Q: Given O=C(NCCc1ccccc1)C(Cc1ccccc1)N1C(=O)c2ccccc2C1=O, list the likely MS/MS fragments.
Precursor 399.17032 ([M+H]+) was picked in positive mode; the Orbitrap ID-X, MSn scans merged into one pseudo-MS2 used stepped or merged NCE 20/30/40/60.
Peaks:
strong (>30%): 232.07560 250.08602 103.05416
medium (5-30%): 204.08075 77.03850 205.06482 51.02289 95.04909 176.06213 130.02873 203.07297 177.06995 223.07540 399.17023 105.06974
weak (<5%): 195.08043 105.04468 122.09615 278.08125
